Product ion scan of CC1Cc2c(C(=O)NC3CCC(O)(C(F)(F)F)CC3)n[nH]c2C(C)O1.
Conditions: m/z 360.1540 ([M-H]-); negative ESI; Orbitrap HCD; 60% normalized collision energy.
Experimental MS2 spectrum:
107.0616=100 [C6H7N2-] 68.9957=34 [CF3-] 41.9983=25 [CNO-] 246.1252=16 [C13H16N3O2-] 151.0882=8 [C8H11N2O-]
54.0348=7 [C3H4N-] 150.0678=5 [C7H8N3O-] 290.1510=4 [C15H20N3O3-]
